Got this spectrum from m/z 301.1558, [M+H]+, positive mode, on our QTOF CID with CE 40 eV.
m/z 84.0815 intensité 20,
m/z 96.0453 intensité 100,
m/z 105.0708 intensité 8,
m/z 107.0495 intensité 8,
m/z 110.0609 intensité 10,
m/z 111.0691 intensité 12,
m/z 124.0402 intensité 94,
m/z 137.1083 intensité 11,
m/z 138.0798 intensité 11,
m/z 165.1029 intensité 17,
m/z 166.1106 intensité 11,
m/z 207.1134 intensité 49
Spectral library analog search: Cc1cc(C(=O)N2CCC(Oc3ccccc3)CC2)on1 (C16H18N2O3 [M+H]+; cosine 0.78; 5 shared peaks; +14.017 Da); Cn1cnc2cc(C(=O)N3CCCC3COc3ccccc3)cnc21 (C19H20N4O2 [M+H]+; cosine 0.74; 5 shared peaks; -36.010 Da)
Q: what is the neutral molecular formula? C17H20N2O3
Fragment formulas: 207.1134 C11H15N2O2+, 124.0402 C6H6NO2+, 96.0453 C5H6NO+
SMILES: Cc1nc(C)c(C(=O)N2CCCC2COc2ccccc2)o1
Library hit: 2,4-dimethyl-5-[(2S)-2-(phenoxymethyl)pyrrolidine-1-carbonyl]-1,3-oxazole
